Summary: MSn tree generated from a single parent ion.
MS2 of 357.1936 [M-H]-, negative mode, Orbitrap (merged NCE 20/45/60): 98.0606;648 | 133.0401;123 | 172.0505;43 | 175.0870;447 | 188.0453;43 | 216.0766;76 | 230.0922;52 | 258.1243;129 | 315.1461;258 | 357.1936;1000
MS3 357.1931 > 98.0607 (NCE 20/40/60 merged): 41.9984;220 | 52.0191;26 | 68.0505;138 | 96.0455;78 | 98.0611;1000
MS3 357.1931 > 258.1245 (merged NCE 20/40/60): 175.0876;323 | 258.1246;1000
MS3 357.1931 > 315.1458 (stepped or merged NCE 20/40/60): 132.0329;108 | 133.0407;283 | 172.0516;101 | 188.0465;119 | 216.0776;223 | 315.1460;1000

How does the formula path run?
C19H25N4O3- -(C14H17N3O2)-> C5H8NO-
C19H25N4O3- -(C5H9NO)-> C14H16N3O2-
C19H25N4O3- -(C3H6)-> C16H19N4O3-
formula	C19H26N4O3
smiles	CC(CNC(=O)c1ccc2c(c1)NC(=O)CCN2C)N1CCCCC1=O
name	1-methyl-4-oxo-N-[2-(2-oxopiperidin-1-yl)propyl]-2,3,4,5-tetrahydro-1H-1,5-benzodiazepine-7-carboxamide
